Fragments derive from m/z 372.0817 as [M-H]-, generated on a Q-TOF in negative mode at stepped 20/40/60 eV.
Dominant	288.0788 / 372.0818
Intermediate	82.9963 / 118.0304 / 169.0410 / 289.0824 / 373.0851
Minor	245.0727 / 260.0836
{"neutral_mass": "373.0885", "formula": "C21H15N3O2S", "fragments": "288.0788 C17H10N3O2-, 169.0410 C10H5N2O-, 82.9963 C4H3S-", "name": "N-{3-[(quinolin-3-yl)carbamoyl]phenyl}thiophene-2-carboxamide", "smiles": "O=C(Nc1cnc2ccccc2c1)c1cccc(NC(=O)c2cccs2)c1"}
